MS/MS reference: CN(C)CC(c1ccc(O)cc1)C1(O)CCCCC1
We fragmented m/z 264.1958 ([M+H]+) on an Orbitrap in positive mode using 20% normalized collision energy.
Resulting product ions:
**+++ > 30 %** 58.065
**++ 5–30 %** 246.185, 264.196
**+ ≤ 5 %** 201.127, 107.049
